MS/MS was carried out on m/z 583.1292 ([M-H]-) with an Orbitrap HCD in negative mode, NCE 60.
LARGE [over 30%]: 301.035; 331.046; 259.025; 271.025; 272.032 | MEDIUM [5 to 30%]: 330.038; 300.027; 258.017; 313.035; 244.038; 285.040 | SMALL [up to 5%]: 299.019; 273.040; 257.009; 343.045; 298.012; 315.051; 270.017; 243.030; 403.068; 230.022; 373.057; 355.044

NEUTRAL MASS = 584.1377
PRECURSOR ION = C25H27O16-
FORMULA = C25H28O16
SMILES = O=c1c2cc(OC3OC(CO)C(O)C(O)C3O)c(O)cc2oc2cc(O)c(C3OC(CO)C(O)C(O)C3O)c(O)c12
NAME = Neomangiferin
MAIN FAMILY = Gentianaceae
